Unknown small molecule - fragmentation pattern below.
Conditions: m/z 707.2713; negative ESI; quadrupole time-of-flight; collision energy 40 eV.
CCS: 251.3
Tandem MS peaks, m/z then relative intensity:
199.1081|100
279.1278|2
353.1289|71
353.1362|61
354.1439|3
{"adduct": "[2M-H]-", "precursor_ion": "C34H39F4N4O8-", "fragments": "199.1081 C9H15N2O3-", "formula": "C17H20F2N2O4", "name": "3-{4-[2-(2,5-difluorophenyl)acetyl]piperazin-1-yl}oxolane-3-carboxylic acid", "smiles": "O=C(Cc1cc(F)ccc1F)N1CCN(C2(C(=O)O)CCOC2)CC1"}
